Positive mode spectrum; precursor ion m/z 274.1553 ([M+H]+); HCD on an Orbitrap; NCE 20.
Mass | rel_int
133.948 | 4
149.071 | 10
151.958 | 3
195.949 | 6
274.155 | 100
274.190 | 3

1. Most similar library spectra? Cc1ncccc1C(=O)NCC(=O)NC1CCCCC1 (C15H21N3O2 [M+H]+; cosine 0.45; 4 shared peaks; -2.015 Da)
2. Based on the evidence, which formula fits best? C15H19N3O2
3. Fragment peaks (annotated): 149.071 C8H9N2O+
4. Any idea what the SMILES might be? CCc1cccnc1NC(=O)c1cc(C(C)(C)C)on1
